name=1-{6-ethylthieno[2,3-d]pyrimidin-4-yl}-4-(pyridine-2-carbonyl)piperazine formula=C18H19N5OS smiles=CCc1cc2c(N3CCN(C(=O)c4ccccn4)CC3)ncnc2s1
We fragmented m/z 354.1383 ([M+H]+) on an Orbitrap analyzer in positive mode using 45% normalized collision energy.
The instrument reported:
- dominant, > 30 %: 96.044 [C5H6NO+] 124.039 149.071 [C8H9N2O+] 206.075 [C10H12N3S+]
- intermediate, 5–30 %: 78.034 [C5H4N+] 105.045 [C6H5N2+] 145.076 [C9H9N2+] 175.087 [C10H11N2O+] 191.051 [C9H9N3S+] 232.090 [C12H14N3S+]
- minor, ≤ 5 %: 106.029 [C6H4NO+] 179.064 311.096 [C16H15N4OS+] 336.127 [C18H18N5S+] 354.138 [C18H20N5OS+]
